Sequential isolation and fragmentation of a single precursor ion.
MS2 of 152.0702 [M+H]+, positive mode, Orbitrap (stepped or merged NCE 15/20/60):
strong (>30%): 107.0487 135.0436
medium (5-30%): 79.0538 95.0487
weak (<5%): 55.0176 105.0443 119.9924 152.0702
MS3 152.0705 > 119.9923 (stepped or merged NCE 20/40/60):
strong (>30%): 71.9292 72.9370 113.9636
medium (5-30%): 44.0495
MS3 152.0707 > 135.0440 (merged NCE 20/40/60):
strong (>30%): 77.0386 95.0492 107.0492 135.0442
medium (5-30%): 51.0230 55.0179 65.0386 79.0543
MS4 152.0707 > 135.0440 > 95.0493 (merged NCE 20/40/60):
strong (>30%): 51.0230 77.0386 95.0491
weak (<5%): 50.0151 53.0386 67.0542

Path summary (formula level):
C8H10NO2+ -(H3N)-> C8H7O2+ -(C2O)-> C6H7O+
formula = C8H9NO2
smiles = NCc1ccc(C(=O)O)cc1
name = 4-(Aminomethyl)benzoic acid
